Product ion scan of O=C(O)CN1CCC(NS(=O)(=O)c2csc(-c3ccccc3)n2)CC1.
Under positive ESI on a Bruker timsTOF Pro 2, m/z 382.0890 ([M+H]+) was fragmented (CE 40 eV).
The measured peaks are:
68.0491:5 82.0648:5 83.0728:18 85.0642:6 88.0390:52 96.0808:62 111.0914:7 114.0551:24 114.0917:29 121.0102:4 124.0752:5 129.0656:5 140.0710:4 142.0865:100 160.0216:13 162.0368:6 223.9836:6 241.0099:13 293.0407:6 336.0848:5
Collision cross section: 191.8
